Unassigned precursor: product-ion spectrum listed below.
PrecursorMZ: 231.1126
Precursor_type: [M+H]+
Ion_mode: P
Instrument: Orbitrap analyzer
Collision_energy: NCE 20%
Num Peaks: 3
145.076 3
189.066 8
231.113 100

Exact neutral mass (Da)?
230.1055
Identify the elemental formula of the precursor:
C13H15N2O2+
Product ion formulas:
189.066 C10H9N2O2+
Give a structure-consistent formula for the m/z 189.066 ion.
C10H9N2O2+
List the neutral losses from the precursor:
C3H6 (propene) to 189.066
Formula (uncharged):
C13H14N2O2
From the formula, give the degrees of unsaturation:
8
What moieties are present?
carboxylic acid; benzene ring; pyrazole
In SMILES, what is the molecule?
CC(C)c1nn(-c2ccccc2)cc1C(=O)O
Which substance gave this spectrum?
1-phenyl-3-(propan-2-yl)-1H-pyrazole-4-carboxylic acid
